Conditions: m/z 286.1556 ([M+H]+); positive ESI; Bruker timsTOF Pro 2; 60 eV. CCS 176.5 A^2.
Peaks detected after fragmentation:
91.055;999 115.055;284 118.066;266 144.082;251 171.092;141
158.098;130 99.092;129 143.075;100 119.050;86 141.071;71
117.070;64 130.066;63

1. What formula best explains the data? C16H19N3O2
2. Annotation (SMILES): C1CN(Cc2cc(-c3ccc(C)cc3)no2)C(C)C(=O)N1
